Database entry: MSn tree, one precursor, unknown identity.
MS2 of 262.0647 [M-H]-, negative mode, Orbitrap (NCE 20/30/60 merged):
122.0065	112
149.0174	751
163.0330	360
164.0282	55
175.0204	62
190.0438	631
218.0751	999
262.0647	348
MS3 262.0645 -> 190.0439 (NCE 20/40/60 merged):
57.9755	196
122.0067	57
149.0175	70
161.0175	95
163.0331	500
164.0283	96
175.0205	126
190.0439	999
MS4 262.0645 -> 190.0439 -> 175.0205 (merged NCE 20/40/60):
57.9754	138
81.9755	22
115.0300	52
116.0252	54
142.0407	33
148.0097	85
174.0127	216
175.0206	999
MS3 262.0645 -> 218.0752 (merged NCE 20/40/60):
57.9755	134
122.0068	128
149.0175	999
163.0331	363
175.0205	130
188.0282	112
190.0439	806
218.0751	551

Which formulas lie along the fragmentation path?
C12H12N3O2S- -(C3H4O2)-> C9H8N3S- -(CH3)-> C8H5N3S-
C12H12N3O2S- -(CO2)-> C11H12N3S-
Deduce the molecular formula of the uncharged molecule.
C12H13N3O2S
Write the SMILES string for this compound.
Cc1cc2c(N3CCCC3C(=O)O)ncnc2s1
